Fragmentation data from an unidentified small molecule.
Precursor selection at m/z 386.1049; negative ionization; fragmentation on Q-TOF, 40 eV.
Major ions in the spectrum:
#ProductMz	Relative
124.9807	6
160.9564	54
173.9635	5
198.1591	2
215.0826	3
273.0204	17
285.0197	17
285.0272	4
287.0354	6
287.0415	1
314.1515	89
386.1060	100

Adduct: [M-H]-
Formula: C17H23Cl2N3O3
Rdbe: 7
Smiles: CCC(C)NC(=O)CN1CCN(C(=O)c2c(O)cc(Cl)cc2Cl)CC1
